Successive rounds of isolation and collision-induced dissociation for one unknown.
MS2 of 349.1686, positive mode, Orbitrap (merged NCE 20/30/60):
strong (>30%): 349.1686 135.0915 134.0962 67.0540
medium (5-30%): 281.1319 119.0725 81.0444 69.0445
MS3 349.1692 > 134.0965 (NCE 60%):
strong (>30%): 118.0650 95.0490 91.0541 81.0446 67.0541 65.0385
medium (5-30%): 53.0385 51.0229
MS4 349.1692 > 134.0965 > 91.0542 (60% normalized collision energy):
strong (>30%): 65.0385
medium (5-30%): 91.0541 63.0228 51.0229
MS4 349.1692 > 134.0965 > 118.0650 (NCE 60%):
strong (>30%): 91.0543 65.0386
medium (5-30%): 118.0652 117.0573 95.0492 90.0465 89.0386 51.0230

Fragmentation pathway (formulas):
C17H25N4O2S+ -(C8H13N3O2S)-> C9H12N+ -(C2H5N)-> C7H7+
C17H25N4O2S+ -(C8H13N3O2S)-> C9H12N+ -(CH4)-> C8H8N+
Adduct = [M+H]+
Formula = C17H24N4O2S
Smiles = Cc1ccc(S(=O)(=O)NC2CC(Cn3cccn3)C2)cc1N(C)C
